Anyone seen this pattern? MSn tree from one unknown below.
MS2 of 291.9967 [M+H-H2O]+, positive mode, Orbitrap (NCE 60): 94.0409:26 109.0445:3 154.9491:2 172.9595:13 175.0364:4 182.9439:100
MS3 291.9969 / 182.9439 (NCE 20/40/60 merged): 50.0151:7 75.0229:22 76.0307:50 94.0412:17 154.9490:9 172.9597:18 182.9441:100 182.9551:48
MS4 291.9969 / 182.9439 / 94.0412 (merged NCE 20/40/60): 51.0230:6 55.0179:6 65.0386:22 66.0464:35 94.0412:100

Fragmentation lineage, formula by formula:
C13H11BrNO2+, minus C6H7NO gives C7H4BrO+
Q: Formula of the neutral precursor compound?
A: C13H12BrNO3
Q: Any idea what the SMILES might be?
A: O=C(NCC(O)c1ccoc1)c1ccccc1Br
